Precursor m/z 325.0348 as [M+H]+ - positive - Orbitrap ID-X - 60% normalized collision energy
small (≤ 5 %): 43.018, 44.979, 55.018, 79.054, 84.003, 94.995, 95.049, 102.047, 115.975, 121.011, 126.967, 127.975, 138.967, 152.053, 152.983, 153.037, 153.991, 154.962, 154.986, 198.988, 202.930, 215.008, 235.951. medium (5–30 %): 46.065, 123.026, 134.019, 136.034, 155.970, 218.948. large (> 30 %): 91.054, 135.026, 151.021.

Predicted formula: C10H16N2O4S3. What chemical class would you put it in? 2,3,5-trisubstituted thiophenes. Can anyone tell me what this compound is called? dorzolamide. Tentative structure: c1c(S(N)(=O)=O)sc2c1C(NCC)CC(C)S2(=O)=O.
